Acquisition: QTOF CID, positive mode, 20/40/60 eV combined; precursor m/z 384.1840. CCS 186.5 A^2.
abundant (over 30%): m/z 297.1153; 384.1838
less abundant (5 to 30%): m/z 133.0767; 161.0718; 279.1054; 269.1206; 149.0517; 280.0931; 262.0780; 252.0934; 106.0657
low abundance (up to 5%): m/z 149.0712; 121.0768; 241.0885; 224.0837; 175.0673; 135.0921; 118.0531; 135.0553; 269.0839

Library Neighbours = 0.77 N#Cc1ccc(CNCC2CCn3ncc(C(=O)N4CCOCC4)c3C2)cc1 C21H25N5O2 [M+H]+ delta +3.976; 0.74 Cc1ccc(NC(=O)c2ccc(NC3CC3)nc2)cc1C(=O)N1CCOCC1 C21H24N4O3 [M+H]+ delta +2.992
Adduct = [M+H]+
Formula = C20H22FN5O2
Fragments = 297.1153 C16H14FN4O+; 279.1054 C16H12FN4+; 269.1206 C15H14FN4+
Smiles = C(#N)c1c(F)cccc1N1CCCC(c2n[nH]cc2C(=O)N2CCOCC2)C1
